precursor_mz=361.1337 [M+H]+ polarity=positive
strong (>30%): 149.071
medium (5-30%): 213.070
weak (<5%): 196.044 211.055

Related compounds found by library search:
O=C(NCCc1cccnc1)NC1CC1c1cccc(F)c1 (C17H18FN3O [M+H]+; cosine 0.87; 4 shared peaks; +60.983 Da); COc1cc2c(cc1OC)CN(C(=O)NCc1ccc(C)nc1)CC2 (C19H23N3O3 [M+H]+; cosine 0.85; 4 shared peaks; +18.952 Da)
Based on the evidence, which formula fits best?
C17H20N4O3S
Can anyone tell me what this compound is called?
2-[1-(4,5,6,7-tetrahydro-1H-indazole-3-carbonyl)piperidin-4-yl]-1,3-thiazole-5-carboxylic acid
Q: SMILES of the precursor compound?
O=C(O)c1cnc(C2CCN(C(=O)c3n[nH]c4c3CCCC4)CC2)s1
Instrument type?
Bruker timsTOF Pro 2
Collision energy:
40 eV
CCS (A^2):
188.0
